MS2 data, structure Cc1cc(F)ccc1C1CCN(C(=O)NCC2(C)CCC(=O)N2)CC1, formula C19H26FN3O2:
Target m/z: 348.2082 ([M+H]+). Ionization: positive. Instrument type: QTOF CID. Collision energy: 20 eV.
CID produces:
Mass = 112.0758; 123.0610; 155.0818; 177.1078; 192.0824; 194.1341; 220.1136; 237.1399; 348.2086
Abundance = 2; 2; 66; 9; 5; 72; 100; 2; 54
annotation = C6H10NO+; C8H8F+; C7H11N2O2+; C12H14F+; C11H11FNO+; C12H17FN+; C13H15FNO+; C13H18FN2O+; C19H27FN3O2+
Ion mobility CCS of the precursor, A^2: 194.2
